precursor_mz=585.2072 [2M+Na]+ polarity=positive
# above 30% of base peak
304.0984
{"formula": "C14H19NO3S", "fragments": "304.0984 C14H19NNaO3S+", "instrument": "Bruker timsTOF Pro 2", "collision_energy": "20 eV", "ccs": "232.9"}
